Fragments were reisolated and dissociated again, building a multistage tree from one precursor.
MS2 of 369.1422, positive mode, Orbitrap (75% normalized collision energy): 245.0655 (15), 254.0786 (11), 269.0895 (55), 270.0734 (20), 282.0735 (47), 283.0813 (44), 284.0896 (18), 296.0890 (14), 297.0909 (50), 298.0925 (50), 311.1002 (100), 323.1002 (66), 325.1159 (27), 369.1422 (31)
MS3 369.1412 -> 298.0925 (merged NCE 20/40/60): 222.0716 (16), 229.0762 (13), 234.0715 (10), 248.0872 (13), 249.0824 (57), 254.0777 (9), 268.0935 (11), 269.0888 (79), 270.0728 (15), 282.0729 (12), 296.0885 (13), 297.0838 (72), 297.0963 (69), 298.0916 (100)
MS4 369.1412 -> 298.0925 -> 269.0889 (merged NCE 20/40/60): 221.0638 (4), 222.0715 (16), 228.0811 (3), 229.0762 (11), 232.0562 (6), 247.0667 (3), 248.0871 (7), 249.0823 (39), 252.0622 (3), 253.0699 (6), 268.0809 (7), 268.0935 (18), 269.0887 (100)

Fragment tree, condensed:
C21H19F2N2O2+ -(C4H7O)-> C17H12F2N2O+ -(CHO)-> C16H11F2N2+
ADDUCT	[M+H]+
FORMULA	C21H18F2N2O2
SMILES	c1nccc(-c2ccc(N3CCOCC3)cc2)c1-c1cc(F)c(O)c(F)c1
